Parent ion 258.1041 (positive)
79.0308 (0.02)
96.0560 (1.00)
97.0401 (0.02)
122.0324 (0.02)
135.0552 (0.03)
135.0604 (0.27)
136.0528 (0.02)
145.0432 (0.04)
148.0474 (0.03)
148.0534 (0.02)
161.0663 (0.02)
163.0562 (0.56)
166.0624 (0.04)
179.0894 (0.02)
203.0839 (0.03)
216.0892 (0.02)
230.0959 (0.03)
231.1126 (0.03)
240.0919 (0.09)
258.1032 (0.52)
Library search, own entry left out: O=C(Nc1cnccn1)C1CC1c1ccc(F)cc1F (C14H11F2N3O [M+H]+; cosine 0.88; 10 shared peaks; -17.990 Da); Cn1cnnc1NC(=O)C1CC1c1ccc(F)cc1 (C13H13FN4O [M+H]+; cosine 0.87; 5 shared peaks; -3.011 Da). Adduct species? [M+H]+. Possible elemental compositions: C14H12FN3O (+1.5 ppm), C14H15N3S (-7.2 ppm), C7H9F2N9 (+7.5 ppm), C9H18F2NO3P (-9.4 ppm); 19 CHNOPSFCl formulas within 10 ppm. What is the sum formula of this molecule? C14H12FN3O. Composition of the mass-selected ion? C14H13FN3O+. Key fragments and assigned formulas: 240.0919 C14H11FN3+; 163.0562 C10H8FO+; 145.0432 C10H6F+; 135.0604 C9H8F+; 96.0560 C4H6N3+. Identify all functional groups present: amide; benzene ring; aryl fluoride. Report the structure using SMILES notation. c1cnc(NC(=O)C2CC2c2cccc(F)c2)cn1. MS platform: Bruker timsTOF Pro 2. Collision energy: 20 eV. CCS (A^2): 153.6.
